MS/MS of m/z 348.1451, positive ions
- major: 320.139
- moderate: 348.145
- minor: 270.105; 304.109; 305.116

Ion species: [M+H]+. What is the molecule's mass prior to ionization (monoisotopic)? 347.1382. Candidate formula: C19H17N5O2. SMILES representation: COc1cc2ncc(-c3nnnn3-c3ccccc3)c(C)c2cc1OC. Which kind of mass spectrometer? Orbitrap ID-X. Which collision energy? 15% (normalized).
